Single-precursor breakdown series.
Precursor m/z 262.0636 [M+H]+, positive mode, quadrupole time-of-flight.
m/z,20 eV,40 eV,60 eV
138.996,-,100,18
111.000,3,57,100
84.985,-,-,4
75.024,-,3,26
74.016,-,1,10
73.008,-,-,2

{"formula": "C14H12ClNO2", "name": "2-chloro-N-(2-methoxyphenyl)benzamide", "smiles": "c1ccc(Cl)c(C(=O)Nc2ccccc2OC)c1"}
